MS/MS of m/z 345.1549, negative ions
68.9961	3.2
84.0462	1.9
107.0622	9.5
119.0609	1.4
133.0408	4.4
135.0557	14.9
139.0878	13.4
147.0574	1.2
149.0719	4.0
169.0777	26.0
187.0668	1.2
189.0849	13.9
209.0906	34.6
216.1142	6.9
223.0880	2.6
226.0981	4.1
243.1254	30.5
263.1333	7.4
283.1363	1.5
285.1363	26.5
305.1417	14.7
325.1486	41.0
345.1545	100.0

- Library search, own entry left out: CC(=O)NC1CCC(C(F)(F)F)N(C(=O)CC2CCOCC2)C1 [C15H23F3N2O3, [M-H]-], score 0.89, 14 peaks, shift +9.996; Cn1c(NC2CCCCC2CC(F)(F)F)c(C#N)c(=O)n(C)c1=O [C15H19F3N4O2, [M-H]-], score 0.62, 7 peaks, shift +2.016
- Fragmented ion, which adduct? [M-H]-
- Candidate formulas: C15H21F3N4O2 (+1.5 ppm), C14H26ClF3N2O2 (-3.8 ppm), C14H29Cl2FN2O2 (+9.1 ppm), C11H17F3N10 (+9.2 ppm); 59 CHNOPSFCl formulas within 10 ppm
- Molecular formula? C15H21F3N4O2
- Formula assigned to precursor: C15H20F3N4O2-
- Structure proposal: CC(=O)NC1CCC(C(F)(F)F)N(C(=O)CCc2ccnn2C)C1
- Instrument: Bruker timsTOF Pro 2
- Energy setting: 20/40/60 eV combined
- Collision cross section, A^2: 174.4
